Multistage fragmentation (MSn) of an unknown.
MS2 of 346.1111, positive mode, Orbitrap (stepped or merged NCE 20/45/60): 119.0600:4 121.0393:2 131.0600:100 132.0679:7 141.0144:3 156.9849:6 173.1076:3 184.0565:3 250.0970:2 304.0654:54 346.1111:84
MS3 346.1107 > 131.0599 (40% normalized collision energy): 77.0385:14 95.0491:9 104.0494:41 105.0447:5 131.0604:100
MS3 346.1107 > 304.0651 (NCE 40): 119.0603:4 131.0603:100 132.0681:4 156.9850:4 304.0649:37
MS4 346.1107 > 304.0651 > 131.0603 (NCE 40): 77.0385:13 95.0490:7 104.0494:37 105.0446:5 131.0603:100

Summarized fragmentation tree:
C18H18ClFN3O+ -(C10H11ClFNO)-> C8H7N2+
C18H18ClFN3O+ -(C3H6)-> C15H12ClFN3O+ -(C7H5ClFNO)-> C8H7N2+
1. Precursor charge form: [M+H]+
2. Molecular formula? C18H17ClFN3O
3. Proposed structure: CC(C)n1cnc2cc(CNC(=O)c3c(F)cccc3Cl)ccc21
4. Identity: 2-CHLORO-6-FLUORO-N-{[1-(PROPAN-2-YL)-1H-1,3-BENZODIAZOL-5-YL]METHYL}BENZAMIDE
